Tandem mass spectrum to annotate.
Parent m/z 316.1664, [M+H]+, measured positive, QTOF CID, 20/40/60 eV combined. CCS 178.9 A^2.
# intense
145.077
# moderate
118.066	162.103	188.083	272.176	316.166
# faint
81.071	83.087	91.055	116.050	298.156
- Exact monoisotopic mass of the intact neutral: 315.1583
- Which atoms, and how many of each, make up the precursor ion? C17H22N3O3+
- Assigned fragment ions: 272.176 C16H22N3O+; 188.083 C10H10N3O+; 162.103 C9H12N3+; 145.077 C9H9N2+; 118.066 C8H8N+
- Detected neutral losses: CO2 (carbon dioxide) to 272.176
- Anyone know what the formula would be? C17H21N3O3
- Unsaturation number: 9
- Detected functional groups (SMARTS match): carboxylic acid; amide; benzene ring; imidazole
- Structure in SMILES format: Cc1ccc2[nH]c(CNC(=O)C(C(=O)O)C3CCCC3)nc2c1
- Best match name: 2-cyclopentyl-2-{[(5-methyl-1H-1,3-benzodiazol-2-yl)methyl]carbamoyl}acetic acid
